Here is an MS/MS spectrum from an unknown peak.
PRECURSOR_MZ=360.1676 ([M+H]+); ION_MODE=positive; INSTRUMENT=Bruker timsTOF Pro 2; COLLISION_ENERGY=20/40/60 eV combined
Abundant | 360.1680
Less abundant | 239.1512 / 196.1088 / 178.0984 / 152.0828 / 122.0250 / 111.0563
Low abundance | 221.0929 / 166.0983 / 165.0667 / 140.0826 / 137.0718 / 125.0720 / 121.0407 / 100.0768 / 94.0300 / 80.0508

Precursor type [M+H]+; M(neutral) = 360.1676 - 1.0073 = 359.1603 Da.
Got 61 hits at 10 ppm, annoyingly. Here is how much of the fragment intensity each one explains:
C14H22FN5O5 -0.5 ppm, 100%
C15H26N3O5P -1.9 ppm, 100%
C17H21N5O4 +2.7 ppm, 100%
Tie-break: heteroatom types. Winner C17H21N5O4 (+2.7 ppm, RDBE 10); runner-up C14H22FN5O5 needs more element kinds.
Assign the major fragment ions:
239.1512 C11H19N4O2+, loss of C6H3NO2
196.1088 C9H14N3O2+, loss of C8H8N2O2
178.0984 C9H12N3O+, loss of C8H10N2O3
152.0828 C7H10N3O+, loss of C10H12N2O3
122.0250 C6H4NO2+, loss of C11H18N4O2
Note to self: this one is CN(CC1CN(C(=O)c2cccnc2O)CCO1)c1nccn(C)c1=O, C17H21N5O4.
